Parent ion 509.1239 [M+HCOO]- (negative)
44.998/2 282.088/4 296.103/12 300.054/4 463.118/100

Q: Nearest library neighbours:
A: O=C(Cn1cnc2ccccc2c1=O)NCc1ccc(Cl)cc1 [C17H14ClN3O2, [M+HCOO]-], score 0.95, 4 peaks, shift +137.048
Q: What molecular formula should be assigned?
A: C24H21ClN4O4
Q: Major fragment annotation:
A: 463.118 C24H20ClN4O4-; 296.103 C16H14N3O3-; 282.088 C15H12N3O3-
Q: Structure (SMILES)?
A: COc1ccc(Cn2c(=O)c3ncccc3n(CC(=O)NCc3ccccc3Cl)c2=O)cc1
Q: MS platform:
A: Orbitrap ID-X
Q: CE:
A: NCE 15
